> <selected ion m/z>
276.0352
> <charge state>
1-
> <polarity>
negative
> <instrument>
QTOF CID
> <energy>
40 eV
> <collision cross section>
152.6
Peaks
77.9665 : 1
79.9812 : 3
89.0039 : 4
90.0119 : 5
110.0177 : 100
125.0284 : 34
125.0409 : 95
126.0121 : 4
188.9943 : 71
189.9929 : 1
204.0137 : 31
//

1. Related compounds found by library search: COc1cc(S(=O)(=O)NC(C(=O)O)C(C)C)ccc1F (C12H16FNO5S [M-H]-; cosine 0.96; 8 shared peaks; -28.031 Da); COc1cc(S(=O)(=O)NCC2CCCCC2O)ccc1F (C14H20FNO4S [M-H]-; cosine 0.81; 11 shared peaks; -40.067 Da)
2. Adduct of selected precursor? [M-H]-
3. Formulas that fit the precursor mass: C5H11Cl2F2N7 (+1.3 ppm), C10H12FNO5S (+1.6 ppm), C11H14ClFNO2P (-3.6 ppm), C9H15Cl2F2NO2 (-8.4 ppm), C16H5F2N3 (-9.7 ppm); 40 CHNOPSFCl formulas within 10 ppm
4. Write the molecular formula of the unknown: C10H12FNO5S
5. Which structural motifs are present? carboxylic acid; methoxy; sulfonamide; benzene ring; aryl fluoride
6. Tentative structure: c1cc(F)c(OC)cc1S(=O)(=O)NC(C)C(=O)O
7. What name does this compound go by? (2R)-2-(4-fluoro-3-methoxybenzenesulfonamido)propanoic acid
